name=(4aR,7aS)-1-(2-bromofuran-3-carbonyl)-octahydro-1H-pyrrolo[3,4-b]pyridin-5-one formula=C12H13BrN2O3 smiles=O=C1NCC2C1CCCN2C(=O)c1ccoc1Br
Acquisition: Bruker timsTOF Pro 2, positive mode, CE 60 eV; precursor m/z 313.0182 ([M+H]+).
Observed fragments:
Peak	mz	INTENSITY [%]	annotation
1	172.924	100	C5H2BrO2+
2	130.913	72
3	116.934	66	C3H2Br+
4	106.913	28
5	104.934	9
6	144.929	6	C4H2BrO+
